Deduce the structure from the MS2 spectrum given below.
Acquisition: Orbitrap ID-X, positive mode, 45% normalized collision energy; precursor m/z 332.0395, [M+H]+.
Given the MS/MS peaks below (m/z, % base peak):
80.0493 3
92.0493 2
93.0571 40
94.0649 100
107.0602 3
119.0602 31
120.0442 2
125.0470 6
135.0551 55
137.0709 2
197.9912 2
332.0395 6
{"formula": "C15H14BrN3O", "smiles": "c1cc(C)ncc1C(=O)NN=C(C)c1ccc(Br)cc1"}
